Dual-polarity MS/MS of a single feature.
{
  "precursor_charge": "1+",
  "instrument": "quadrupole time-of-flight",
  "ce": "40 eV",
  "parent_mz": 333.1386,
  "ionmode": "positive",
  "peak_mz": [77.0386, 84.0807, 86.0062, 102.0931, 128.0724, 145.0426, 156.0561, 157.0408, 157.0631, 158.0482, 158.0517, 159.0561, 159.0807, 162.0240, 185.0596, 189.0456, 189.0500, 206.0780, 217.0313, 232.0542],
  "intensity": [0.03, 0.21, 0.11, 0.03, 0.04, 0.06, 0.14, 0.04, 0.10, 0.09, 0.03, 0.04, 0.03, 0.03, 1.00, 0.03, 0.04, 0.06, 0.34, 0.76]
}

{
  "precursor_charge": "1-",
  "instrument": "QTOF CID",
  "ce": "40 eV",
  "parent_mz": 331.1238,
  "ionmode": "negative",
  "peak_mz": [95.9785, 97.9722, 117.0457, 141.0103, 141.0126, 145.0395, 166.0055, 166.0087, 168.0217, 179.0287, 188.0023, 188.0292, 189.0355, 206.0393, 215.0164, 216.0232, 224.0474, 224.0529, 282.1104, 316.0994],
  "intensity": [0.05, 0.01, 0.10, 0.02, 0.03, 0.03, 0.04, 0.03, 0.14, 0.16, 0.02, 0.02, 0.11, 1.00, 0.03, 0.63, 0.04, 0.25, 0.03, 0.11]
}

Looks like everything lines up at 332.1313 from 333.1386 as [M+H]+, 332.1311 from 331.1238 as [M-H]- neutral.
formula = C16H20N4O2S
fragments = from the [M+H]+ precursor, 206.0780 C10H12N3S+; 189.0500 C10H9N2S+; 156.0561 C9H6N3+; 128.0724 C6H10NO2+; 84.0807 C5H10N+
name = 4-hydroxy-N-[4-(methylsulfanyl)-1-phenyl-1H-pyrazol-5-yl]piperidine-1-carboxamide
smiles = CSc1cnn(-c2ccccc2)c1NC(=O)N1CCC(O)CC1
